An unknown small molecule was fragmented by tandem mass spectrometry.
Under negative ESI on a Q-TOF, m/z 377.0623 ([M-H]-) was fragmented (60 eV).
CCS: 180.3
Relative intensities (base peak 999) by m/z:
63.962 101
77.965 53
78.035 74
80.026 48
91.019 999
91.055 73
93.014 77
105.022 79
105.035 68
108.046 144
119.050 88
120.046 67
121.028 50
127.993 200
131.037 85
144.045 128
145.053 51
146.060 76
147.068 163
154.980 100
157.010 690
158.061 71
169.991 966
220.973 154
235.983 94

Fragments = 235.983 C7H4F2NO4S-, 220.973 C7H3F2O4S-, 169.991 C6H4NO3S-, 157.010 C7H3F2O2-, 108.046 C6H6NO-, 93.014 C6H2F-, 91.019 C6H3O-, 63.962 O2S-
Formula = C14H16F2N2O6S
Rdbe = 7
Groups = carboxylic acid; tertiary amine; sulfonamide; benzene ring; piperidine
Smiles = O=C(O)CN1CCC(NS(=O)(=O)c2ccc3c(c2)OC(F)(F)O3)CC1
